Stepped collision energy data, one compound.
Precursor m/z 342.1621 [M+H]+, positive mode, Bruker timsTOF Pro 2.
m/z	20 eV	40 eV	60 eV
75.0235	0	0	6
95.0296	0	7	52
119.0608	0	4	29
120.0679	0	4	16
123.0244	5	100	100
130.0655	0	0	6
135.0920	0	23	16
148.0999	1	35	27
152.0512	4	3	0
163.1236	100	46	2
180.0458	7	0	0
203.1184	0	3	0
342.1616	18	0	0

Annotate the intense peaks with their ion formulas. 148.0999 C9H12N2+, 135.0920 C8H11N2+, 123.0244 C7H4FO+, 120.0679 C7H8N2+, 119.0608 C7H7N2+, 95.0296 C6H4F+
What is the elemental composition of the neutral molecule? C19H20FN3O2
Structure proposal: CN1CCCN(C(=O)CNC(=O)c2ccc(F)cc2)c2ccccc21
